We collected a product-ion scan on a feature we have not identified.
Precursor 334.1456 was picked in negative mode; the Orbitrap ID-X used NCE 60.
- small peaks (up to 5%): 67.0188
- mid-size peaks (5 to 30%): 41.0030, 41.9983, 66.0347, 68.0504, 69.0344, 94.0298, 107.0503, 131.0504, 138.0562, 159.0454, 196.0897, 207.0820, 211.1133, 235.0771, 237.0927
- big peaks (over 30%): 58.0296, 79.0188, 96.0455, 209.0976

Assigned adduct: [M-H]-. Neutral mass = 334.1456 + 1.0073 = 335.1529 Da.
For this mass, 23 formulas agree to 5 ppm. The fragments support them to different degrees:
C12H23FN5O3P +1.9 ppm, 97%
C21H21NO3 +2.2 ppm, 100%
C12H26N5O2PS -4.8 ppm, 97%
Tie-break: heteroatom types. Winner C21H21NO3 (+2.2 ppm, RDBE 12); runner-up C12H23FN5O3P needs more element kinds.
Which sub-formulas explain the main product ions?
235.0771 C16H11O2-, loss of C5H9NO
209.0976 C15H13O-, loss of C6H7NO2
196.0897 C14H12O-, loss of C7H8NO2
131.0504 C9H7O-, loss of C12H13NO2
107.0503 C7H7O-, loss of C14H13NO2
96.0455 C5H6NO-, loss of C16H14O2
79.0188 C5H3O-, loss of C16H17NO2
66.0347 C4H4N-, loss of C17H16O3
58.0296 C2H4NO-, loss of C19H16O2
Assign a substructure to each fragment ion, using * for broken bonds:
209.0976 *CC(c1ccccc1)c1cc(C)ccc1O
196.0897 *C(c1ccccc1)c1cc(C)ccc1O
131.0504 *C(=O)CC(*)c1ccccc1
107.0503 *c1cc(C)ccc1O
Assigned: N-(furan-2-ylmethyl)-3-(2-hydroxy-5-methylphenyl)-3-phenylpropanamide / C21H21NO3 / Cc1ccc(O)c(C(CC(=O)NCc2ccco2)c2ccccc2)c1
